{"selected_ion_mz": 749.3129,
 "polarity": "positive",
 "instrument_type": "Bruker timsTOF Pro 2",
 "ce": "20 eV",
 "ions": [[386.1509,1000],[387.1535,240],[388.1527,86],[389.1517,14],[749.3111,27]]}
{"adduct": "[2M+Na]+", "formula": "C18H25N3O3S", "precursor_ion": "C36H50N6NaO6S2+", "fragments": "386.1509 C18H25N3NaO3S+"}
